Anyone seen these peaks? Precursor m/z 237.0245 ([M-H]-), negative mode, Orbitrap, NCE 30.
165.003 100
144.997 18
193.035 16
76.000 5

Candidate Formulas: C8H9ClF2N2O2 (-1.2 ppm), C6H5F3N4O3 (+1.7 ppm), C9H7FN4OS (-2.9 ppm), C9H13ClFO2P (-3.3 ppm); 12 CHNOPSFCl formulas within 5 ppm
Formula: C8H9ClF2N2O2
Fragments: 193.035 C7H8ClF2N2-; 165.003 C5H4ClF2N2-; 144.997 C5H3ClFN2-
Smiles: Cc1c(Cl)c(C(F)F)nn1C(C)C(=O)O
